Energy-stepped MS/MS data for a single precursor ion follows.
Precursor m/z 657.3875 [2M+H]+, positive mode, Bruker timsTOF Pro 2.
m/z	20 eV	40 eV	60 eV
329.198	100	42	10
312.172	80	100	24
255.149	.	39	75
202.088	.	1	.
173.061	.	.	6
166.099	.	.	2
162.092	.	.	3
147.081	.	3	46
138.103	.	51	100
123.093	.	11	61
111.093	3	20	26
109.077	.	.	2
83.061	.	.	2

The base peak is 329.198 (C18H25N4O2+) when the collision energy is low and 138.103 (C7H12N3+) when it is high.
Formula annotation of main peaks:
329.198 C18H25N4O2+, 312.172 C18H22N3O2+, 147.081 C10H11O+, 138.103 C7H12N3+, 123.093 C7H11N2+, 111.093 C6H11N2+
Proposed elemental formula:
C18H24N4O2
What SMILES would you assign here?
CCc1nn(C)cc1CNC(=O)C1(N)CCc2c(OC)cccc21
Putative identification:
1-amino-N-[(3-ethyl-1-methyl-1H-pyrazol-4-yl)methyl]-4-methoxy-2,3-dihydro-1H-indene-1-carboxamide
